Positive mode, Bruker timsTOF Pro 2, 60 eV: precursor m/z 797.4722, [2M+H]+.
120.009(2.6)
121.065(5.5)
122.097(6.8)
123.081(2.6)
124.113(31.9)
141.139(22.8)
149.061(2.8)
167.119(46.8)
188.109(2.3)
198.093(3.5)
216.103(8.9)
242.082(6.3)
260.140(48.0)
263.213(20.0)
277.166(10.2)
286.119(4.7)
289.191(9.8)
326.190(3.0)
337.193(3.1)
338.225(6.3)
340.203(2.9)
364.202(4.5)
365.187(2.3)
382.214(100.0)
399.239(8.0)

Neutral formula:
C22H30N4O3
Assign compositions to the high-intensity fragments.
382.214 C22H28N3O3+; 260.140 C14H18N3O2+; 167.119 C9H15N2O+; 141.139 C8H17N2+; 124.113 C8H14N+
Elucidated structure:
NC(=O)c1c[nH]c(C(=O)N2CCC(C3(NC(=O)CC4CC4C4CC4)CC3)CC2)c1
